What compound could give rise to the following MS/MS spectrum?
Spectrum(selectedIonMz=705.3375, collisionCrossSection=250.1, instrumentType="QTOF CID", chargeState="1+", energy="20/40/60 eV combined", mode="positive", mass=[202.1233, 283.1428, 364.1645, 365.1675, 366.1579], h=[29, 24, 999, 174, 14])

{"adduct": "[2M+Na]+", "formula": "C19H23N3O3", "name": "1-benzoyl-N,3-dimethyl-N-[(1,2-oxazol-3-yl)methyl]piperidine-3-carboxamide", "smiles": "CN(Cc1ccon1)C(=O)C1(C)CCCN(C(=O)c2ccccc2)C1"}
